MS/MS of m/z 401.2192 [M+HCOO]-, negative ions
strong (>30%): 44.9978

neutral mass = 356.2212
formula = C20H28N4O2
smiles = C(=O)(NCc1cn2cc(C)ccc2n1)NC1CCC2(CCOCC2)CC1
instrument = Orbitrap ID-X
collision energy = 15% (normalized)
